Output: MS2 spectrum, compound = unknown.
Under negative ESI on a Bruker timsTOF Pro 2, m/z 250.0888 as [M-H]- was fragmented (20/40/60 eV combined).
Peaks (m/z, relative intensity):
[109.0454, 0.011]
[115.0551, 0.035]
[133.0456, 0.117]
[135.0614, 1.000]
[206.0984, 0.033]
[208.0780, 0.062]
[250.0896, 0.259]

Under [M-H]-, neutral M equals 250.0888 + 1.0073 = 251.0961 Da.
Taking C13H14FNO3 from the 16 candidates at 10 ppm (+1.2 ppm error, RDBE 7).
Assigned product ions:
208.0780 C11H11FNO2-, loss of ketene (C2H2O)
206.0984 C12H13FNO-, loss of carbon dioxide (CO2)
135.0614 C9H8F-, loss of C4H5NO3
133.0456 C9H6F-, loss of C4H7NO3
115.0551 C9H7-, loss of C4H6FNO3
Spectrum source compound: CC(=O)N1CC(C(=O)O)C(c2cccc(F)c2)C1, C13H14FNO3.
